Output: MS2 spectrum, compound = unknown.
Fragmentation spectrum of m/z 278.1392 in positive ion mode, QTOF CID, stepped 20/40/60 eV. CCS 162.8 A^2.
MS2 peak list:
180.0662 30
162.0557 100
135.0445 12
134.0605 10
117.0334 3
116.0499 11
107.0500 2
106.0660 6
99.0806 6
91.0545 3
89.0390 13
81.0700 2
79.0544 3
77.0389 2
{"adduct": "[M+H]+", "precursor_ion": "C15H20NO4+", "fragments": "180.0662 C9H10NO3+, 162.0557 C9H8NO2+, 135.0445 C8H7O2+, 116.0499 C8H6N+, 89.0390 C7H5+", "formula": "C15H19NO4", "rdbe": "7", "groups": "carboxylic acid, amide, benzene ring", "smiles": "CC1(NC(=O)Cc2cccc(C(=O)O)c2)CCOCC1"}
